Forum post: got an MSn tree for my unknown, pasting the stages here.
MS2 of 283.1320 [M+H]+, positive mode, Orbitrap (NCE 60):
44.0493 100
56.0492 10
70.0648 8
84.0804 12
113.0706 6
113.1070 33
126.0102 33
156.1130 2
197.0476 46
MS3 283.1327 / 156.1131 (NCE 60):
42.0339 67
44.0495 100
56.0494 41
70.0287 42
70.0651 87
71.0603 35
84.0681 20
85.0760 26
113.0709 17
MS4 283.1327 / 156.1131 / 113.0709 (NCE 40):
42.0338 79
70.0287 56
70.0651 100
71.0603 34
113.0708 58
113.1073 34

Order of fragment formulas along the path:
C13H20ClN4O+, minus C6H6ClN gives C7H14N3O+, minus C2H5N gives C5H9N2O+
Formula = C13H19ClN4O
Smiles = O=C(NCCN1CCNCC1)Nc1ccc(Cl)cc1
Name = 3-(4-Chlorophenyl)-1-[2-(piperazin-1-yl)ethyl]urea
